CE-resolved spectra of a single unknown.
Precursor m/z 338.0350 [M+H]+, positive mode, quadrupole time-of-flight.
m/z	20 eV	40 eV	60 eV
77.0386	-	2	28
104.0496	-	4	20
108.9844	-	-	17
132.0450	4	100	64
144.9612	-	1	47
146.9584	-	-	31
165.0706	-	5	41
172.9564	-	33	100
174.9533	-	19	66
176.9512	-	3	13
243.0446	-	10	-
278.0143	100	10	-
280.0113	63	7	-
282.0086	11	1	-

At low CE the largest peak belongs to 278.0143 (C14H10Cl2NO+); by high CE, 172.9564 (C7H3Cl2O+) is largest.
1. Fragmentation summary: 278.0143 C14H10Cl2NO+, 243.0446 C14H10ClNO+, 172.9564 C7H3Cl2O+, 144.9612 C6H3Cl2+, 132.0450 C8H6NO+, 108.9844 C6H2Cl+, 104.0496 C7H6N+, 77.0386 C6H5+
2. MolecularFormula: C16H13Cl2NO3
3. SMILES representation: COC(=O)Cc1cccc(NC(=O)c2c(Cl)cccc2Cl)c1
